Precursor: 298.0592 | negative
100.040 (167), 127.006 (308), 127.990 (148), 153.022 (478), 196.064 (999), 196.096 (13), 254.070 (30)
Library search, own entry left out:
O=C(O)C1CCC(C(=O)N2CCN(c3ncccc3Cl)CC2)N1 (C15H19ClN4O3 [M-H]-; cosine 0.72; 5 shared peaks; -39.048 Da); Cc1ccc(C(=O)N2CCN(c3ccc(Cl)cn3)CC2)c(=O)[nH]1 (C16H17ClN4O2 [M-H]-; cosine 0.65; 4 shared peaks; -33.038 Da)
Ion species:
[M-H]-
If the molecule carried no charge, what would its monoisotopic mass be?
299.0673
Neutral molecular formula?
C12H14ClN3O4
SMILES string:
O=C(O)c1cnc(N2CCN(C(=O)CO)CC2)c(Cl)c1
Which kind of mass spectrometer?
Orbitrap ID-X
CE:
NCE 30%
